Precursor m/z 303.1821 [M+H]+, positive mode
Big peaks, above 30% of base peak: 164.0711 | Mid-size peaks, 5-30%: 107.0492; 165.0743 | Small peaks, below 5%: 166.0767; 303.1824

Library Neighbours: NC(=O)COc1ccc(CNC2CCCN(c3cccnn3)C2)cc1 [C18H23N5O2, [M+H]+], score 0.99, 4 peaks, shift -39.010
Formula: C16H22N4O2
Fragments: 164.0711 C9H10NO2+, 107.0492 C7H7O+
Smiles: Cc1cnn(CC(C)NCc2ccc(OCC(N)=O)cc2)c1
Name: 2-[4-({[1-(4-methyl-1H-pyrazol-1-yl)propan-2-yl]amino}methyl)phenoxy]acetamide
Instrument: Bruker timsTOF Pro 2
Collision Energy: 20 eV
Ccs: 176.6
